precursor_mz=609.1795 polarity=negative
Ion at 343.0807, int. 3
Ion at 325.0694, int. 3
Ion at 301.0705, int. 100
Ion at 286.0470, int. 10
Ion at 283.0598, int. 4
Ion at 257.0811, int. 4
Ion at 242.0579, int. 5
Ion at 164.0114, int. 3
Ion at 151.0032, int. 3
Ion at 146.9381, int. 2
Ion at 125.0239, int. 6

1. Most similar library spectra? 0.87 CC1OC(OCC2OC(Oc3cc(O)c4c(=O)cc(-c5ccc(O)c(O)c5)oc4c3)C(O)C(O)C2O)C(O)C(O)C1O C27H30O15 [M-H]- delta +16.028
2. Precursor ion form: [M-H]-
3. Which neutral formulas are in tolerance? C28H36ClF4O6P (-1.0 ppm), C26H44Cl2F3O2PS2 (+3.0 ppm), C22H29F3N6O11 (+3.5 ppm), C22H28F5N8O5P (+4.5 ppm), C28H34O15 (-4.9 ppm); 452 CHNOPSFCl formulas within 5 ppm
4. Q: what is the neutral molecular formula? C28H34O15
5. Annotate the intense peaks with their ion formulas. 343.0807 C18H15O7-; 301.0705 C16H13O6-; 286.0470 C15H10O6-; 283.0598 C16H11O5-; 257.0811 C15H13O4-; 242.0579 C14H10O4-; 164.0114 C8H4O4-; 125.0239 C6H5O3-
6. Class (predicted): Flavonoid glycosides
7. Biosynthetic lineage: Shikimates and Phenylpropanoids; Flavonoids; Flavanones
8. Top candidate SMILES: COc1ccc(C2CC(=O)c3c(O)cc(OC4OC(CO)C(O)C(O)C4OC4OC(C)C(O)C(O)C4O)cc3O2)cc1O
9. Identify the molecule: Neohesperidin
10. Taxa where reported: Citrus reticulata, Citrus deliciosa, Citrus maxima, Citrus japonica and others
11. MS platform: Orbitrap ID-X
12. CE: NCE 45%
